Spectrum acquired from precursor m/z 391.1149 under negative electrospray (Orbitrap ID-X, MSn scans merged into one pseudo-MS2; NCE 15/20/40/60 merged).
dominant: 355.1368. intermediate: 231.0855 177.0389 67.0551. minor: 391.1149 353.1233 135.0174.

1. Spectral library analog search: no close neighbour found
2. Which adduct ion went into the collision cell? [M+Cl]-
3. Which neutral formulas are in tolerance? C16H19F3N4O2 (-1.4 ppm), C13H28N2O5S2 (+4.3 ppm), C17H24O8 (-4.5 ppm); 39 CHNOPSFCl formulas within 5 ppm
4. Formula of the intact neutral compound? C16H19F3N4O2
5. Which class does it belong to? Organonitrogen compounds / Amines
6. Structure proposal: FC(F)(F)c1cc(N2CC3C(CC(=O)O)C3C2)nc(N2CCC2C)n1
7. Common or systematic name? Ketohexokinase inhibitor 1
